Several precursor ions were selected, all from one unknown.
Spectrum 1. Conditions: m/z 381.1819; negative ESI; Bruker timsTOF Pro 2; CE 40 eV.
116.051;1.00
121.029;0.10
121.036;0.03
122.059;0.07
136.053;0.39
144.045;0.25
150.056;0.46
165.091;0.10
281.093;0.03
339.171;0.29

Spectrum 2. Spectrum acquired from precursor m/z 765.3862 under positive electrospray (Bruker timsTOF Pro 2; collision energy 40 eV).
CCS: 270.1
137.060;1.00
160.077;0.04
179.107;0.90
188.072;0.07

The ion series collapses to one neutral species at 382.1892 from 381.1819 as [M-H]-, 382.1895 from 765.3862 as [2M+H]+.
FORMULA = C22H26N2O4
FRAGMENTS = from the [2M+H]+ precursor, 188.072 C11H10NO2+, 179.107 C11H15O2+, 160.077 C10H10NO+, 137.060 C8H9O2+
SMILES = COc1cc(CNC(=O)C2Cc3ccccc3N2C(C)=O)ccc1OC(C)C
NAME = (2S)-1-acetyl-N-{[3-methoxy-4-(propan-2-yloxy)phenyl]methyl}-2,3-dihydro-1H-indole-2-carboxamide
